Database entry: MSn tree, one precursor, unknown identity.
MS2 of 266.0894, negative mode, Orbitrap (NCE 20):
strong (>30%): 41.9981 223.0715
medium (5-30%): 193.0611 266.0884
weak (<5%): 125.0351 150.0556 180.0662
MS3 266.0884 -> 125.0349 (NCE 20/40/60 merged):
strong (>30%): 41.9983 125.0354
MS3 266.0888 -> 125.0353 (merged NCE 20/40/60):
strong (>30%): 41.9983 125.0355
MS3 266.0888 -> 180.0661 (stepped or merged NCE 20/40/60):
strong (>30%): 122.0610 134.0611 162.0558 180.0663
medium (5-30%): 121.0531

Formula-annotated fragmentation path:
C10H12N5O4- -(C5H7N3O2)-> C5H5N2O2-
C10H12N5O4- -(C5H7N3O2)-> C5H5N2O2-
C10H12N5O4- -(CH2N4O)-> C9H10NO3-
Which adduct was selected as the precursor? [M-H]-
Formula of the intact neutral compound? C10H13N5O4
What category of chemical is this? Nucleosides, nucleotides, and analogues > Pyrimidine nucleosides > Pyrimidine 2,3-dideoxyribonucleosides
Tentative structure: Cc1cn(C2CC(N=[N+]=[N-])C(CO)O2)c(=O)[nH]c1=O
Give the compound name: zidovudine [azt]
